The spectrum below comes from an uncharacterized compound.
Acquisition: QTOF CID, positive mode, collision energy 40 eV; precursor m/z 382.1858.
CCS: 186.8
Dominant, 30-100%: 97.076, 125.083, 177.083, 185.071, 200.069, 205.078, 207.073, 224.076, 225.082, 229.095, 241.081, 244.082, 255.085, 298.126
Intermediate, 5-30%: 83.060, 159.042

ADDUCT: [M+H]+
NEUTRAL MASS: 381.1776
PRECURSOR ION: C18H23F3N5O+
FORMULA: C18H22F3N5O
GROUPS: lactam, tertiary amine, benzene ring, piperazine, trifluoromethyl
SMILES: CC(C)(C)n1cc(CN2CCNC(=O)C2c2ccccc2C(F)(F)F)nn1
NAME: 4-[(1-tert-butyl-1H-1,2,3-triazol-4-yl)methyl]-3-[2-(trifluoromethyl)phenyl]piperazin-2-one
